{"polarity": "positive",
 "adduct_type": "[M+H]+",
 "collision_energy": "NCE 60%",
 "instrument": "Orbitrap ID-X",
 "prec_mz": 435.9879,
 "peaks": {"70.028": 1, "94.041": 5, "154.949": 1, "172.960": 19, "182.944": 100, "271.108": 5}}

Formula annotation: C18H15BrClN3OS. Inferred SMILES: C(=O)(c1cccc(Br)c1)N1CCN(c2nc3ccc(Cl)cc3s2)CC1.
